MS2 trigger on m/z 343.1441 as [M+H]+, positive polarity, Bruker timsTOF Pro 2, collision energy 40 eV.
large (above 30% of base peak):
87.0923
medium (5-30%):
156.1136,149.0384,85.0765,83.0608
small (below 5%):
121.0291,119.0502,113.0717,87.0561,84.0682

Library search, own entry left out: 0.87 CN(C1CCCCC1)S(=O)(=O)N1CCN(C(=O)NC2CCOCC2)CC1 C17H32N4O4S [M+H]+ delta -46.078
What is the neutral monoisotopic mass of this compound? 342.1362
Anyone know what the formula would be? C14H22N4O4S
Assign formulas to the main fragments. 156.1136 C7H14N3O+, 87.0923 C4H11N2+, 85.0765 C4H9N2+
Top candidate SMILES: CNS(=O)(=O)N1CCN(C(=O)NCCOc2ccccc2)CC1
